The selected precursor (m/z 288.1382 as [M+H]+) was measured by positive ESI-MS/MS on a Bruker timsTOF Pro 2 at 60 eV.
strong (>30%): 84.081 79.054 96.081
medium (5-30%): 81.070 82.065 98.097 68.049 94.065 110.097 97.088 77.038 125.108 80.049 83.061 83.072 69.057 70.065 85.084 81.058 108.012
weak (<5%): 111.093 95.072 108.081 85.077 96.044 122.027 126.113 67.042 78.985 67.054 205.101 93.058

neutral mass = 287.1304
formula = C12H21N3O3S
diagnostic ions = 84.081 = tetrahydropyridinium (piperidine type)
name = N-({1-[(5-methyl-1,2-oxazol-3-yl)methyl]piperidin-2-yl}methyl)methanesulfonamide
smiles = Cc1cc(CN2CCCCC2CNS(C)(=O)=O)no1
